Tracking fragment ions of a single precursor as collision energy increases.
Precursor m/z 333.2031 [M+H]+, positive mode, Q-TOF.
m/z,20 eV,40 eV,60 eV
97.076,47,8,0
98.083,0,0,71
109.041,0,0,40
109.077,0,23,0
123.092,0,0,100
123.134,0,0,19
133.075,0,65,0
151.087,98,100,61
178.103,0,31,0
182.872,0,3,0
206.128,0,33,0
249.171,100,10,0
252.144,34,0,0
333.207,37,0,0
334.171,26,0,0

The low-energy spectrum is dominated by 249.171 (C13H21N4O+), the high-energy spectrum by 123.092 (C7H11N2+).
FRAGMENTS: 249.171 C13H21N4O+, 206.128 C11H16N3O+, 151.087 C8H11N2O+, 133.075 C8H9N2+, 123.092 C7H11N2+, 109.077 C6H9N2+, 109.041 C5H5N2O+, 98.083 C5H10N2+
FORMULA: C16H24N6O2
SMILES: Cc1noc(C2CN(C(=O)c3cn(C)nc3C(C)C)CCN2C)n1
